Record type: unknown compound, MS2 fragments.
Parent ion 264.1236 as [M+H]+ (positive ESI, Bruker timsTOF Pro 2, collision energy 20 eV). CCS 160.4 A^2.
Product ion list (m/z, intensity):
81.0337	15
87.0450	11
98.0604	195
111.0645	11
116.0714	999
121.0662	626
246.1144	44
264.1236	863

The [M+H]+ assignment implies a neutral mass of 264.1236 - 1.0073 = 263.1163 Da.
The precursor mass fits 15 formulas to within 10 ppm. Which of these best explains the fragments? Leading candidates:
C14H17NO4 +2.1 ppm, 99%
C8H18N5O3P +6.1 ppm, 99%
C12H14FN5O -7.3 ppm, 99%
Candidate C14H17NO4 preferred (+2.1 ppm, RDBE 7); candidates such as C8H18N5O3P achieve the same coverage only with more heteroatom kinds.
Top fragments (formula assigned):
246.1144 C14H16NO3+, loss of water (H2O)
121.0662 C8H9O+, loss of C6H9NO3; methoxybenzyl
116.0714 C5H10NO2+, loss of C9H8O2
98.0604 C5H8NO+, loss of C9H10O3
Matched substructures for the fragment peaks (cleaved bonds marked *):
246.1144 *C(=O)C1CCN(C(=O)Cc2ccc(OC)cc2)C1
121.0662 *Cc1ccc(OC)cc1
116.0714 *N1CCC(C(=O)O)C1
All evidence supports C14H17NO4 with the connectivity COc1ccc(CC(=O)N2CCC(C(=O)O)C2)cc1.
